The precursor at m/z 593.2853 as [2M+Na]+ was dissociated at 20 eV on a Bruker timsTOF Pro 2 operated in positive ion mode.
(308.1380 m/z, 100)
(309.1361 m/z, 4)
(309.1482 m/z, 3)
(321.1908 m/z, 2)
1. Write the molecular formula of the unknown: C16H19N3O2
2. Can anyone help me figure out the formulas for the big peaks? 308.1380 C16H19N3NaO2+
